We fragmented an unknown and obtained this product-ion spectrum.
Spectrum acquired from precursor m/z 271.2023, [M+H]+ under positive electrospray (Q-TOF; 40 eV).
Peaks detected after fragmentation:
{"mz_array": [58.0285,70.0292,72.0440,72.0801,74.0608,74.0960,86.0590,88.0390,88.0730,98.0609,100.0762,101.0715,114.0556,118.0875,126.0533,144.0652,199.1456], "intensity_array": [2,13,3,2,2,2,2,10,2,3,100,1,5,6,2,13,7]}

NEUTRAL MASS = 270.1943
PRECURSOR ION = C14H27N2O3+
FRAGMENTS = 199.1456 C10H19N2O2+; 144.0652 C6H10NO3+; 118.0875 C5H12NO2+; 114.0556 C5H8NO2+; 100.0762 C5H10NO+; 88.0390 C3H6NO2+; 72.0440 C3H6NO+; 70.0292 C3H4NO+
DIAGNOSTIC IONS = 100.0762 = methylene-morpholinium
FORMULA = C14H26N2O3
RDBE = 3
SMILES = CC(C)N(C)C(=O)N1CCOC(COCC2CC2)C1
